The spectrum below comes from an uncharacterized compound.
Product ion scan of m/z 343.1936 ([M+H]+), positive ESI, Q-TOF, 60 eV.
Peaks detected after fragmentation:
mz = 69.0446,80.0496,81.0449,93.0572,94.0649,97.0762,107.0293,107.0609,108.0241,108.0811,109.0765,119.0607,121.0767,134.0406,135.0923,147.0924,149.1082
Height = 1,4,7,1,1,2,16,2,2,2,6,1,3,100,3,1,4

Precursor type [M+H]+; M(neutral) = 343.1936 - 1.0073 = 342.1863 Da.
42 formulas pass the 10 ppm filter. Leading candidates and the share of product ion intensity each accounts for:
C16H24F2N4O2 -1.2 ppm, 100%
C19H23FN4O +2.1 ppm, 100%
C12H20F2N10 +6.7 ppm, 100%
Fragments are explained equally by C19H23FN4O and C12H20F2N10; identified formula C19H23FN4O (+2.1 ppm, RDBE 10).
Explained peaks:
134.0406 C8H5FN+, loss of C11H19N3O
109.0765 C6H9N2+, loss of C13H15FN2O
107.0293 C7H4F+, loss of C12H20N4O
81.0449 C4H5N2+, loss of C15H19FN2O
80.0496 C5H6N+, loss of C14H18FN3O
The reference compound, CCn1cc(C2OCCCC2CNCc2ccc(C#N)c(F)c2)cn1, has the formula C19H23FN4O.
